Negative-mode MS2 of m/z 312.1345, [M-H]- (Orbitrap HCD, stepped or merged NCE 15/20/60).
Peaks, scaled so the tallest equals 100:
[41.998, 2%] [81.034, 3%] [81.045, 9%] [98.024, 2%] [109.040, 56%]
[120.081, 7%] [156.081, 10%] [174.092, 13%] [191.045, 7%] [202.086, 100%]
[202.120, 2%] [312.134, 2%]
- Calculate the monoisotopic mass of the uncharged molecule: 313.1426
- Formula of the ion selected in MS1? C17H18N3O3-
- Assign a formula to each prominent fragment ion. 202.086 C12H12NO2-, 174.092 C11H12NO-, 156.081 C11H10N-, 109.040 C5H5N2O-, 81.045 C4H5N2-
- Peak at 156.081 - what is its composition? C11H10N-
- If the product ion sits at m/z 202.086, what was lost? C5H6N2O
- Do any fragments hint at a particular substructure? 41.998 = cyanate
- Candidate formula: C17H19N3O3
- Determine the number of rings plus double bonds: 10
- Functional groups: amide, benzene ring, furan
- Which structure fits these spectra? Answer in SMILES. Cc1ccc(NC(=O)CCC(=O)NN=Cc2ccco2)c(C)c1
